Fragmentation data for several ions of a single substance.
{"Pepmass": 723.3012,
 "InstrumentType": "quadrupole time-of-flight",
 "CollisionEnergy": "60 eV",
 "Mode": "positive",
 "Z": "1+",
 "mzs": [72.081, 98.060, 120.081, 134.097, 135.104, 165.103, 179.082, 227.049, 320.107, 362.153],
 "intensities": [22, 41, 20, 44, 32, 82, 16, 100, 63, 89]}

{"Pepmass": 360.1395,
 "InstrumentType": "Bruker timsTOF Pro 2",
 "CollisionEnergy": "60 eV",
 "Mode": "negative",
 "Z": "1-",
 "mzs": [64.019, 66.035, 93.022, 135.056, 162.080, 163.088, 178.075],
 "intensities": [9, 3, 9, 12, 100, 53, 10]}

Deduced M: 361.1470 from 723.3012 as [2M+H]+; 361.1468 from 360.1395 as [M-H]-.
Formula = C18H23N3O3S
Fragments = from the [2M+H]+ precursor, 362.153 C18H24N3O3S+; 320.107 C15H18N3O3S+; 165.103 C9H13N2O+; 134.097 C9H12N+; 98.060 C5H8NO+
Smiles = CC(C)c1ccc(NS(=O)(=O)c2c[nH]c(C(=O)N3CCCC3)c2)cc1
